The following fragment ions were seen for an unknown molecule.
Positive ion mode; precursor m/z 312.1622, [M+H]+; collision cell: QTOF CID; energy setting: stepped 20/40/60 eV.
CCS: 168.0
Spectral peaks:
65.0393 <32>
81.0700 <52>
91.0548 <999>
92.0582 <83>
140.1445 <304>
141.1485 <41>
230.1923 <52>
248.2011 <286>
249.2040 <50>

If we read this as [M+H]+, the neutral should be 312.1622 - 1.0073 = 311.1549 Da.
Mass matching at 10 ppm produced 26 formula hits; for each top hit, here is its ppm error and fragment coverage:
C16H25NO3S -1.9 ppm, 91%
C14H19F2N5O -2.7 ppm, 77%
C16H23ClFN3 -4.9 ppm, 76%
C12H21N7OS +6.7 ppm, 77%
C17H23F2NS +9.6 ppm, 76%
Result: C16H25NO3S explains the most MS/MS signal at -1.9 ppm, RDBE 5.
Going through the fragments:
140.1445 C9H18N+, loss of C7H8O3S
91.0548 C7H7+, loss of C9H19NO3S; benzyl/tropylium
81.0700 C6H9+, loss of C10H17NO3S
65.0393 C5H5+, loss of C11H21NO3S
Matched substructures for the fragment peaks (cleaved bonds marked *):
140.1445 *CCC1(CN*)CCCCC1
91.0548 *Cc1ccccc1
81.0700 *C1(*)CCCCC1
The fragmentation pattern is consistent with O=S(=O)(Cc1ccccc1)NCC1(CCO)CCCCC1, formula C16H25NO3S.
